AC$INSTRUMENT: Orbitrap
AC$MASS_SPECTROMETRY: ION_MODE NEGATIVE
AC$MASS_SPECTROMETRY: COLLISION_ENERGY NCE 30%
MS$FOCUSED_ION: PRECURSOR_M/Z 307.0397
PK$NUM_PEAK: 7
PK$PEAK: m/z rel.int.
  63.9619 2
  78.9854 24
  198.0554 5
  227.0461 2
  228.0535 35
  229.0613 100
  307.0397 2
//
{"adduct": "[M-H]-", "neutral_mass": "308.0467", "formula": "C13H12N2O5S", "class": "Benzene and substituted derivatives / Diphenylethers", "smiles": "c1ccccc1Oc1cc([N+](=O)[O-])ccc1NS(C)(=O)=O", "name": "nimesulide"}
